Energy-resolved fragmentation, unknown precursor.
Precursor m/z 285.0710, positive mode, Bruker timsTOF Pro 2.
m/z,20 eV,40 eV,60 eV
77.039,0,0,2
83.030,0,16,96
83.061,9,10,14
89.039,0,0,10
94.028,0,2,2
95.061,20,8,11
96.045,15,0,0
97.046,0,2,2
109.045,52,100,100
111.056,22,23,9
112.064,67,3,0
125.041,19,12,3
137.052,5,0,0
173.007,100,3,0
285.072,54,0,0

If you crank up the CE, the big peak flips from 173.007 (C7H6FO2S+) to 109.045 (C7H6F+).
Question: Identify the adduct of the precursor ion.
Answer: [M+H]+
Question: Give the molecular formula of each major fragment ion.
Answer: 173.007 C7H6FO2S+; 112.064 C5H8N2O+; 109.045 C7H6F+; 96.045 C5H6NO+; 95.061 C5H7N2+; 83.061 C4H7N2+
Question: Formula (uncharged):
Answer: C12H13FN2O3S
Question: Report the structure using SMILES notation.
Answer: Cc1cccc(F)c1S(=O)(=O)NCCc1cnoc1
